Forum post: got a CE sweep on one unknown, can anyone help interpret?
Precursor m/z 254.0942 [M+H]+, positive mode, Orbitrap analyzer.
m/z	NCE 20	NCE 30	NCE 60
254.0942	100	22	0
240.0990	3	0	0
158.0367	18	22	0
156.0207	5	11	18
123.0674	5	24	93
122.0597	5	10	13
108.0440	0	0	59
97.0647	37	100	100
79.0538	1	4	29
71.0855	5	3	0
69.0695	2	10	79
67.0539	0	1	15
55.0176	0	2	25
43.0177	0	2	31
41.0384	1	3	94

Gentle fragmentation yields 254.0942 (C13H17ClNO2+) as the main ion, while stronger fragmentation makes 97.0647 (C6H9O+) the main ion.
Question: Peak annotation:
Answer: 158.0367 C7H9ClNO+, 156.0207 C7H7ClNO+, 123.0674 C7H9NO+, 122.0597 C7H8NO+, 108.0440 C6H6NO+, 97.0647 C6H9O+, 79.0538 C6H7+, 69.0695 C5H9+
Question: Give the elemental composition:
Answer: C13H16ClNO2
Question: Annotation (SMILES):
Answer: COc1ccc(NC(=O)C2CC2(C)C)cc1Cl
